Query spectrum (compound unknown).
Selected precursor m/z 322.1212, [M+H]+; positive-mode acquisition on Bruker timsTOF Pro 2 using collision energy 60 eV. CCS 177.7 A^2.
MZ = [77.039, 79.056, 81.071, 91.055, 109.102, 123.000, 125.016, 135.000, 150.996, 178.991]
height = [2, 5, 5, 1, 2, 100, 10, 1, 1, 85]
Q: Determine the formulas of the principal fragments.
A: 178.991 C9H4ClO2+; 125.016 C7H6Cl+; 123.000 C7H4Cl+; 81.071 C6H9+; 79.056 C6H7+
Q: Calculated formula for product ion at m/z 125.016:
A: C7H6Cl+
Q: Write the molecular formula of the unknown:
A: C17H20ClNO3
Q: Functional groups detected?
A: amide; alcohol; benzene ring; furan; aryl chloride
Q: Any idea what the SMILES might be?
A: O=C(NCC1CCCC(CO)C1)c1cc2cc(Cl)ccc2o1
Q: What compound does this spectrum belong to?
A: 5-chloro-N-{[(1S,3R)-3-(hydroxymethyl)cyclohexyl]methyl}-1-benzofuran-2-carboxamide
